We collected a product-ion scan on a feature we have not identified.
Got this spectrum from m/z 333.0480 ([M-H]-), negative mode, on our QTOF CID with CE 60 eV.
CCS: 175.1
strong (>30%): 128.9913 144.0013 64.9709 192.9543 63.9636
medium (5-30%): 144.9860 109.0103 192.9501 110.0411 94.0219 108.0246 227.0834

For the [M-H]- case the neutral comes to 333.0480 + 1.0073 = 334.0553 Da.
109 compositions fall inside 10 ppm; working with C13H16ClFN2O3S (-0.4 ppm; RDBE 6).
Consistent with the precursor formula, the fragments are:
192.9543 C6H3ClFO2S-, loss of C7H12N2O
128.9913 C6H3ClF-, loss of C7H12N2O3S
94.0219 C6H3F-, loss of C7H12ClN2O3S
64.9709 HO2S-, loss of C13H14ClFN2O
63.9636 O2S-, loss of C13H15ClFN2O
Fragment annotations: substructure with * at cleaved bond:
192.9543 *S(=O)(=O)c1cc(F)cc(Cl)c1
128.9913 *c1cc(F)cc(Cl)c1
94.0219 *c1cc(*)cc(F)c1
Formula C13H16ClFN2O3S - structure CC(=O)N1CCC(CNS(=O)(=O)c2cc(F)cc(Cl)c2)C1.
